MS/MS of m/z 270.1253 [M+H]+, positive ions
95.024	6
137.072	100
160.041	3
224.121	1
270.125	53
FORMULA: C12H16FN3O3
GROUPS: carboxylic acid; amide; pyrrolidine; pyrazole
SMILES: CCCn1cc(C(=O)N2CCC(F)(C(=O)O)C2)cn1
INSTRUMENT: Bruker timsTOF Pro 2
COLLISION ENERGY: 20 eV
CCS: 162.4
